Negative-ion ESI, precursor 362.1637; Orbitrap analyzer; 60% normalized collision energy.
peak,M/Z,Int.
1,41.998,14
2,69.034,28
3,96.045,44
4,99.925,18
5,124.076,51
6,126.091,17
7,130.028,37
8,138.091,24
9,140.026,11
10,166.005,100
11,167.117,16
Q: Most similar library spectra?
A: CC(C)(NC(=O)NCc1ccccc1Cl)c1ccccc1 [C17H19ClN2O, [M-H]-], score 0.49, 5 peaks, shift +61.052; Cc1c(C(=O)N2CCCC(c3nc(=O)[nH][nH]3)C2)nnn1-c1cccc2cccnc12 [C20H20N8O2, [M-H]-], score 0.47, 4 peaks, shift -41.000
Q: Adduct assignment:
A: [M-H]-
Q: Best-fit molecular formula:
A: C19H26ClN3O2
Q: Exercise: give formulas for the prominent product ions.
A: 166.005 C8H5ClNO-; 124.076 C7H10NO-; 96.045 C5H6NO-
Q: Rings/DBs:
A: 8
Q: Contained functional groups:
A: amide; urea; benzene ring; piperidine; pyrrolidine; aryl chloride
Q: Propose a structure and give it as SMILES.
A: C1CCN(C(=O)CC2CCN(C(=O)Nc3cc(Cl)ccc3C)CC2)C1
Q: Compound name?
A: N-(5-CHLORO-2-METHYLPHENYL)-4-[2-OXO-2-(PYRROLIDIN-1-YL)ETHYL]PIPERIDINE-1-CARBOXAMIDE
